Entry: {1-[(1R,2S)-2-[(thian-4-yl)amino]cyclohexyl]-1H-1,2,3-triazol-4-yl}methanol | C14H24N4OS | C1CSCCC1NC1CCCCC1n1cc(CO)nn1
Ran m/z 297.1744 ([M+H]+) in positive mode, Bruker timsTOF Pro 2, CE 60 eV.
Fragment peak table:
81.0699 999 C6H9+
101.0419 806 C5H9S+
79.0545 758 C6H7+
67.0542 660 C5H7+
85.0110 441 C4H5S+
98.0963 379 C6H12N+
99.0261 302 C5H7S+
151.1232 288
65.0385 234 C5H5+
77.0387 205 C6H5+
73.0098 167 C3H5S+
82.0649 103 C5H8N+
CCS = 172.3
